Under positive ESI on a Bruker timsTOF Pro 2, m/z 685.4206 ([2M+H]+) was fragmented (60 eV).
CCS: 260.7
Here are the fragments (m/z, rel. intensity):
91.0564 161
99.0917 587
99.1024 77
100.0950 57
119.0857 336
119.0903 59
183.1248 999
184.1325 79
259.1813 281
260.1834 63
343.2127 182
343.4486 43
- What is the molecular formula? C19H26N4O2
- Notes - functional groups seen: amide, tertiary amine, benzene ring, piperazine
- Assigned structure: c1(CN2CCN(C(=O)CC(C)(C)c3ccccc3)CC2)noc(C)n1
